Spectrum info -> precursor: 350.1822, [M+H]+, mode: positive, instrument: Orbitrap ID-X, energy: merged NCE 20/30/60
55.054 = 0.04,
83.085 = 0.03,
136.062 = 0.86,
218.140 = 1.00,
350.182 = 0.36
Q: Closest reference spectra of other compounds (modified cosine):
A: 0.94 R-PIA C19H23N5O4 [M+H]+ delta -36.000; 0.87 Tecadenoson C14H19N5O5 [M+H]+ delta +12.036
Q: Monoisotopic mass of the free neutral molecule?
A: 349.1750
Q: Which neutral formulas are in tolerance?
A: C16H23N5O4 (-0.2 ppm), C15H27NO8 (+3.6 ppm), C9H20F5N9 (-3.6 ppm), C17H24FN5S (+3.7 ppm), C16H26ClF2N3O (+4.8 ppm); 19 CHNOPSFCl formulas within 5 ppm
Q: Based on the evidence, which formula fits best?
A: C16H23N5O4
Q: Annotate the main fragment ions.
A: 218.140 C11H16N5+, 136.062 C5H6N5+, 55.054 C4H7+
Q: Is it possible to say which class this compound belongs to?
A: Nucleosides, nucleotides, and analogues / Purine nucleosides
Q: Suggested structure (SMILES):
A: OCC1OC(n2cnc3c(NC4CCCCC4)ncnc32)C(O)C1O
Q: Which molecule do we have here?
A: N6-Cyclohexyladenosine
